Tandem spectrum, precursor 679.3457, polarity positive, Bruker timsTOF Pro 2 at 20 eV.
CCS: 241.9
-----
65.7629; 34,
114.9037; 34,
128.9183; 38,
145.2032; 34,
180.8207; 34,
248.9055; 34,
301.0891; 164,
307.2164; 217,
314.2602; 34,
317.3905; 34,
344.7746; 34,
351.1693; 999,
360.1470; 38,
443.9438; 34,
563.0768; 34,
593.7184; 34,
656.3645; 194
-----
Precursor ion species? [2M+Na]+. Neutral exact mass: 328.1787. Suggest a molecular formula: C19H24N2O3. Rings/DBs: 9.
